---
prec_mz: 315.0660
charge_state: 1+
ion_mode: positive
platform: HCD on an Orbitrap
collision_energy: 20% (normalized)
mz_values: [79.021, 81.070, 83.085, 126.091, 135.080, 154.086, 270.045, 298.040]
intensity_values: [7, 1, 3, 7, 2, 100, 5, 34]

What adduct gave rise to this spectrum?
[M+H]+
Formula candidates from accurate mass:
C14H16Cl2N2O2 (-0.5 ppm), C10H19O7PS (-0.6 ppm), C10H11FN6O3S (-3.2 ppm), C11H20FO3PS2 (+3.7 ppm), C8H16ClF4N2O2P (+4.2 ppm); 42 CHNOPSFCl formulas within 5 ppm
From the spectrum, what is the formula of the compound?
C14H16Cl2N2O2
Which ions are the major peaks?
298.040 C14H14Cl2NO2+, 154.086 C8H12NO2+, 126.091 C7H12NO+
Substructure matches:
amide; benzene ring; aryl chloride
Structural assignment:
NC(=O)C1CCCCC1C(=O)Nc1ccc(Cl)c(Cl)c1
Give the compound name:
Lu AF21934
